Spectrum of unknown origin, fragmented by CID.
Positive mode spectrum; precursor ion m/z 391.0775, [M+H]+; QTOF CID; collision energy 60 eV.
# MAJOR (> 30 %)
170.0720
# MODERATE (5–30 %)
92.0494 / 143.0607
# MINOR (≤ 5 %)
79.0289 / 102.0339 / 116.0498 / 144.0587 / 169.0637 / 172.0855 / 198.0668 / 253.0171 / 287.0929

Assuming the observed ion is [M+H]+, M is 391.0775 - 1.0073 = 390.0702 Da.
formula_candidates=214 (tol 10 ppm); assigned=C18H13ClF2N4O2; error=+1.8 ppm; rdbe=13
Product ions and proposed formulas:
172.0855 C10H10N3+, loss of C8H4ClF2NO2
102.0339 C7H4N+, loss of C11H10ClF2N3O2
92.0494 C6H6N+, loss of C12H8ClF2N3O2
Fragment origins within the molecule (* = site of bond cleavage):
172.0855 *c1cccc(Nc2ncccn2)c1
92.0494 *Nc1cccc(*)c1
The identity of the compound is O=C(Nc1ccc(Cl)c(OC(F)F)c1)c1cccc(Nc2ncccn2)c1, formula C18H13ClF2N4O2.
